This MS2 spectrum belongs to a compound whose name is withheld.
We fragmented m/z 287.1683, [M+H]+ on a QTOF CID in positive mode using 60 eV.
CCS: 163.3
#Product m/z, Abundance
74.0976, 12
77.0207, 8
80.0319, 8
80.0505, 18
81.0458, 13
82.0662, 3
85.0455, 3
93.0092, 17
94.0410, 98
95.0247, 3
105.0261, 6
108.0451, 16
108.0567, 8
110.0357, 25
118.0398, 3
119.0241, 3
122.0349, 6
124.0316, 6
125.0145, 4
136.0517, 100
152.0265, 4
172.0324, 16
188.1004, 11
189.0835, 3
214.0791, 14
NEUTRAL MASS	286.1605
PRECURSOR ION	C13H21F2N4O+
FRAGMENTS	136.0517 C6H6N3O+; 110.0357 C4H4N3O+; 93.0092 C4HN2O+
FORMULA	C13H20F2N4O
RDBE	5
GROUPS	amide; aniline nitrogen; pyrazole
SMILES	CCN(CC)C(=O)c1cnn2c1NC(C)CC2C(F)F
